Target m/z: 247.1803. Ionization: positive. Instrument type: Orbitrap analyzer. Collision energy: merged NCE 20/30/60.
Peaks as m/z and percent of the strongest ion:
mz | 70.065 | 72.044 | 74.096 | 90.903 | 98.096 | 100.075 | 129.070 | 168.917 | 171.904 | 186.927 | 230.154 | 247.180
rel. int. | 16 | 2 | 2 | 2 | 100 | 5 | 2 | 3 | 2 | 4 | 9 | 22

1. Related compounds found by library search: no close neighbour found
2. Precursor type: [M+H]+
3. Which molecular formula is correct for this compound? C15H22N2O
4. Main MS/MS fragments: 230.154 C15H20NO+; 98.096 C6H12N+; 70.065 C4H8N+
5. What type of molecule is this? Piperidinecarboxylic acids and derivatives
6. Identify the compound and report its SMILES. Cc1cccc(C)c1NC(=O)C1CCCCN1C
7. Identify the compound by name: mepivacaine
